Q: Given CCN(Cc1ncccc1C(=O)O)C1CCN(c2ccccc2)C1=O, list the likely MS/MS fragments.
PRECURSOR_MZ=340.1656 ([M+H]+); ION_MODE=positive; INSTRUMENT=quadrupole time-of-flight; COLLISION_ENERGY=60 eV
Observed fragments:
peak_mz|rel_int|label
106.0656|999|C7H8N+
108.0450|514|C6H6NO+
136.0401|453|C7H6NO2+
80.0501|304|C5H6N+
77.0392|271|C6H5+
160.0764|261|C10H10NO+
175.0872|226|C10H11N2O+
104.0500|223|C7H6N+
86.0970|205|C5H12N+
133.0400|195|C7H5N2O+
117.0578|177|C8H7N+
93.0580|173|C6H7N+
132.0813|156|C9H10N+
92.0501|152|C6H6N+
84.0815|114|C5H10N+
135.0560|100|C7H7N2O+
79.0546|98|C6H7+
118.0650|94|C8H8N+
78.0345|84|C5H4N+
107.0606|78|C6H7N2+
